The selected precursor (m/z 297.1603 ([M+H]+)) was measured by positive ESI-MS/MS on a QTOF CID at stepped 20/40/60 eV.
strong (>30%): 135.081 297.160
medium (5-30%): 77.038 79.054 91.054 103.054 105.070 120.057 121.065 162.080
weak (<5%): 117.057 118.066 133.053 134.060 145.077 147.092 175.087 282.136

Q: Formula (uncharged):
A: C18H20N2O2
Q: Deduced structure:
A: C(Nc1ccc2c(c1)CCNC2=O)c1ccc(C)c(OC)c1
